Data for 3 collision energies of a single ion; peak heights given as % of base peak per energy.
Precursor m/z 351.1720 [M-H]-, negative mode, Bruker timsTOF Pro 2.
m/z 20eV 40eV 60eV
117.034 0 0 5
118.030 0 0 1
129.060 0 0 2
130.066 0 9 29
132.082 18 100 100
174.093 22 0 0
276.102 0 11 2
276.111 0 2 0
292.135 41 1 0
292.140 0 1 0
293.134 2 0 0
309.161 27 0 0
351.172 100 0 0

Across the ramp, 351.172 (C21H23N2O3-) is the base peak at the low end and 132.082 (C9H10N-) at the high end.
{"fragments": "309.161 C19H21N2O2-, 292.135 C19H18NO2-, 276.102 C18H14NO2-, 174.093 C11H12NO-, 132.082 C9H10N-, 130.066 C9H8N-", "formula": "C21H24N2O3", "smiles": "C1CCc2ccc(NC(=O)CC(NC(C)=O)c3ccc(OC)cc3)cc21"}
